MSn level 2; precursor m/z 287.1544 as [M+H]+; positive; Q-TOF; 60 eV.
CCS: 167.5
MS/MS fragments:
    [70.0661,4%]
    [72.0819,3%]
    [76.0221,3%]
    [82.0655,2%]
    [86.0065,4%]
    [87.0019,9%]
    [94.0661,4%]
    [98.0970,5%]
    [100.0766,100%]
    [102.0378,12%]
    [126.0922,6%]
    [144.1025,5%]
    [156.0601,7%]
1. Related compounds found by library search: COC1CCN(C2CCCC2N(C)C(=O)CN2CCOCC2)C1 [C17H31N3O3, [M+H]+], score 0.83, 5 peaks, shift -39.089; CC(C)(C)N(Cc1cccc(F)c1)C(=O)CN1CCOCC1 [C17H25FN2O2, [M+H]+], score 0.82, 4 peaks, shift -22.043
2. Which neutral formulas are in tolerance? C7H17F3N8O (-2.2 ppm), C12H22N4O2S (+2.7 ppm), C9H21ClF2N6 (-4.6 ppm), C8H22N4O7 (-6.0 ppm), C15H24FO2P (-9.3 ppm); 20 CHNOPSFCl formulas within 10 ppm
3. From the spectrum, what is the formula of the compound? C12H22N4O2S
4. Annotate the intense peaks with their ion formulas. 156.0601 C6H10N3S+; 126.0922 C7H12NO+; 100.0766 C5H10NO+; 98.0970 C6H12N+; 87.0019 C2H3N2S+
5. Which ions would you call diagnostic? 100.0766 = methylene-morpholinium
6. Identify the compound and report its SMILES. C1CN(CC(O)CNc2nc(C(C)C)ns2)CCO1
